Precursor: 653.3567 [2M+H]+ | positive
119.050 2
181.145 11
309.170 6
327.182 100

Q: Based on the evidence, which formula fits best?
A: C18H22N4O2
Q: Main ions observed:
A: 327.182 C18H23N4O2+, 309.170 C18H21N4O+, 181.145 C9H17N4+
Q: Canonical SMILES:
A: CCn1cnnc1C1CCN(C(=O)C2Cc3ccccc3O2)CC1
Q: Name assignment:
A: 1-(2,3-dihydro-1-benzofuran-2-carbonyl)-4-(4-ethyl-4H-1,2,4-triazol-3-yl)piperidine
Q: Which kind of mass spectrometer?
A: Bruker timsTOF Pro 2
Q: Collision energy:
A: stepped 20/40/60 eV
Q: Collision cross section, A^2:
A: 244.2
